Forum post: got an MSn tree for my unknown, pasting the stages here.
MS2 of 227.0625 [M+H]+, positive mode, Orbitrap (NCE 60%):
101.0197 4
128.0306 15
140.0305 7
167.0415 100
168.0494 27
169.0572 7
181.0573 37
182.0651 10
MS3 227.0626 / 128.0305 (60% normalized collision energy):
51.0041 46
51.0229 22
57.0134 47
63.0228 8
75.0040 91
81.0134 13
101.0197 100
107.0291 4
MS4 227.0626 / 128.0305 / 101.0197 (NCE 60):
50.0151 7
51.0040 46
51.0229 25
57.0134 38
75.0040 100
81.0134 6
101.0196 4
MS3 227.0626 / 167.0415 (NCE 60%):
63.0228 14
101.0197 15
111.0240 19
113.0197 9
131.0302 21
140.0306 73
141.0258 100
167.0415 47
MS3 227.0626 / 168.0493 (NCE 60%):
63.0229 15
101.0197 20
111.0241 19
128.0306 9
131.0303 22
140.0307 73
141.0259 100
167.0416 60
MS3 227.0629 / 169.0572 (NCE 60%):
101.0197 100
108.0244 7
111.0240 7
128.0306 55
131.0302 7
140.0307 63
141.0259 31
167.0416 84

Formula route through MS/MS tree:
C10H9F2N2O2+, minus C2H4O2 gives C8H5F2N2+
C10H9F2N2O2+, minus C2H3O2 gives C8H6F2N2+
C10H9F2N2O2+, minus C2H2O2 gives C8H7F2N2+
formula: C10H8F2N2O2
smiles: Cc1nc2cc(F)c(F)cc2n1CC(=O)O
